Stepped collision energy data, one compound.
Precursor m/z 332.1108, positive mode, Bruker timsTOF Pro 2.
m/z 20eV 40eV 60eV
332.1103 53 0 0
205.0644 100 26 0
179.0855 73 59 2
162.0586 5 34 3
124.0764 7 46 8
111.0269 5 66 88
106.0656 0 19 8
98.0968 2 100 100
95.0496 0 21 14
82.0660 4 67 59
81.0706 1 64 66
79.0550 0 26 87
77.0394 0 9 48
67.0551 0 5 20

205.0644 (C7H13N2O3S+) rules the low-energy spectrum, and 98.0968 (C6H12N+) rules the high-energy one.
adduct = [M+H]+
formula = C13H21N3O3S2
smiles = NS(=O)(=O)CC1CCN(C(=O)NCCc2cccs2)CC1
